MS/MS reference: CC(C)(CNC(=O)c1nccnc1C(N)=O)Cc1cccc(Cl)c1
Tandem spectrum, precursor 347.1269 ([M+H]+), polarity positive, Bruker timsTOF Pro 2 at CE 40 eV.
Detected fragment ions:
large (over 30%):
125.0157 [C7H6Cl+]; 139.0314; 150.0305 [C6H4N3O2+]
medium (5 to 30%):
79.0291 [C4H3N2+]; 103.0544; 122.0349 [C5H4N3O+]; 132.0196 [C6H2N3O+]
small (up to 5%):
94.0401 [C4H4N3+]; 104.0245 [C5H2N3+]
CCS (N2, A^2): 170.7
